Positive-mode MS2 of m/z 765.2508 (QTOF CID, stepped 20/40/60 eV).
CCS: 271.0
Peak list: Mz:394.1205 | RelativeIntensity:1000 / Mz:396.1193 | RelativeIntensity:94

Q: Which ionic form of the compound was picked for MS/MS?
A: [2M+Na]+
Q: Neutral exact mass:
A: 371.1304
Q: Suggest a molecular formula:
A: C19H21N3O3S
